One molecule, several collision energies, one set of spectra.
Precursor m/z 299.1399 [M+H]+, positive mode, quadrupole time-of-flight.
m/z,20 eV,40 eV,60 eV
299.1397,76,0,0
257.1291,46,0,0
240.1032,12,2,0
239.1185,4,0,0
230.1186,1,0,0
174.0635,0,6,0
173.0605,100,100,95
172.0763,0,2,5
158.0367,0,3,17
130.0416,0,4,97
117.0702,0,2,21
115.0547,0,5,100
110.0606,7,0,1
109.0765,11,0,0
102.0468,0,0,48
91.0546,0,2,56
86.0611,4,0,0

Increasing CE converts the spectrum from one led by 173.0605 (C11H9O2+) to one led by 115.0547 (C9H7+).
Annotate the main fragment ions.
257.1291 C15H17N2O2+, 173.0605 C11H9O2+, 158.0367 C10H6O2+, 130.0416 C9H6O+, 117.0702 C9H9+, 115.0547 C9H7+, 109.0765 C6H9N2+, 102.0468 C8H6+
Formula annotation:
C17H18N2O3
Structure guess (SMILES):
CCc1ccc2occ(C(=O)NCc3oc(C)nc3C)c2c1
